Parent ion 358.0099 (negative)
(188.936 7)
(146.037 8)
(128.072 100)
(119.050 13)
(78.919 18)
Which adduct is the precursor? [M-H]-. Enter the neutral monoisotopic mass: 359.0168. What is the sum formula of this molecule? C14H15BrFNO4. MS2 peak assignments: 188.936 C6H3BrFO-, 128.072 C6H10NO2-, 78.919 Br-. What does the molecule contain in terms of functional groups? carboxylic acid; amide; benzene ring; piperidine; aryl fluoride; aryl bromide. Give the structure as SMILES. O=C(O)C1CCN(C(=O)COc2ccc(Br)cc2F)CC1. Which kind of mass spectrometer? Bruker timsTOF Pro 2. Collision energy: 60 eV. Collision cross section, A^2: 188.3.
